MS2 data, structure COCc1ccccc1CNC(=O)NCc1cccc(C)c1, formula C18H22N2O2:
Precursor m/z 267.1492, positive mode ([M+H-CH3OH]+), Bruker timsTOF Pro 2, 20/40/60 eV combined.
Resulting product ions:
+++ [over 30%]: 120.082 [C8H10N+] | ++ [5 to 30%]: 77.039 [C6H5+],79.055 [C6H7+],91.055 [C7H7+],93.070 [C7H9+],105.071 [C8H9+],267.149 [C17H19N2O+] | + [up to 5%]: 103.055 [C8H7+]
